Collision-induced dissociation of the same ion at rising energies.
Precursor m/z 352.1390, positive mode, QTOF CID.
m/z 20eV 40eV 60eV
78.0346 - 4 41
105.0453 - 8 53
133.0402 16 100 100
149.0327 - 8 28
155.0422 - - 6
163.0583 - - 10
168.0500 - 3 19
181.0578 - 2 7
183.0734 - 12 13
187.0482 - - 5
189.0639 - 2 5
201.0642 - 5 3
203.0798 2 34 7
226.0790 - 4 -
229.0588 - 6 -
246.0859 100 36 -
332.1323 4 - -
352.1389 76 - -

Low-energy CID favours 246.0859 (C10H11F3N3O+), whereas high-energy CID favours 133.0402 (C7H5N2O+).
{"adduct": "[M+H]+", "fragments": "246.0859 C10H11F3N3O+; 203.0798 C9H10F3N2+; 149.0327 C5H4F3N2+; 133.0402 C7H5N2O+", "formula": "C16H16F3N5O", "name": "1-methyl-5-{3-[5-(trifluoromethyl)-1H-imidazol-2-yl]piperidine-1-carbonyl}-1H-pyrrole-3-carbonitrile", "smiles": "Cn1cc(C#N)cc1C(=O)N1CCCC(c2ncc(C(F)(F)F)[nH]2)C1"}
